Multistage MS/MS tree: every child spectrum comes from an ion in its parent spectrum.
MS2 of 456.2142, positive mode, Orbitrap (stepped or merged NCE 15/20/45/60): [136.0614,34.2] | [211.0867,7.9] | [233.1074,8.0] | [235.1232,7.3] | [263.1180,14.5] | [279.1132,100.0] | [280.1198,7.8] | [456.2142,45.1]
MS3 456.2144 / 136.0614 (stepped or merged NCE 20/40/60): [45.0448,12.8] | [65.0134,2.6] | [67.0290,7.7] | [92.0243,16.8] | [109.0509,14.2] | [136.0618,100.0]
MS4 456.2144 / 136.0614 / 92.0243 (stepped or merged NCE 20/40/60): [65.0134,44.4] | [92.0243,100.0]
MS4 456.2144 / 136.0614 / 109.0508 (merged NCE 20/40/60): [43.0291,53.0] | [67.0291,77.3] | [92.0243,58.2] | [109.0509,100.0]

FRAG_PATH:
C25H26N7O2+, minus C20H20N2O2 gives C5H6N5+, minus CH4N2 gives C4H2N3+
C25H26N7O2+, minus C20H20N2O2 gives C5H6N5+, minus CHN gives C4H5N4+
In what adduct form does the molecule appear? [M+H]+
Assigned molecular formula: C25H25N7O2
Candidate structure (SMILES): CC(Nc1ncnc(N)c1C#N)c1cc2cccc(-c3ccc(=O)n(C)c3)c2c(=O)n1C(C)C
